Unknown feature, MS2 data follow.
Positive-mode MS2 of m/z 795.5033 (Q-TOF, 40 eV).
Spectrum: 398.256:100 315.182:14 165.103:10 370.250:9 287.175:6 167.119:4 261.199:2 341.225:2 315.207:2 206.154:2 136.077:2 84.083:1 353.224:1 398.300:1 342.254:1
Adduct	[2M+H]+
Formula	C22H31N5O2
Smiles	Cc1c(C(=O)N2CCC(OCCCc3ccccc3)C2)nnn1C1CCNCC1
